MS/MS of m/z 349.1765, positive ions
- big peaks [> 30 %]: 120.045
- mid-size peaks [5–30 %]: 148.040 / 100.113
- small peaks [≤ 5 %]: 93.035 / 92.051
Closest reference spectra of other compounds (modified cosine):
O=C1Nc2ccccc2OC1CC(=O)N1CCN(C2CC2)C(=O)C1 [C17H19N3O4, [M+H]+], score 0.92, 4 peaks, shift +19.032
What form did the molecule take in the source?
[M+H]+
What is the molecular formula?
C18H24N2O5
Exercise: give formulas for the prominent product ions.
148.040 C8H6NO2+; 120.045 C7H6NO+; 100.113 C6H14N+
Annotated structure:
c1cccc2c1NC(=O)C(CC(=O)N(C)C(CC(C)C)C(=O)OC)O2
MS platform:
Bruker timsTOF Pro 2
Which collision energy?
60 eV
CCS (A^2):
185.7
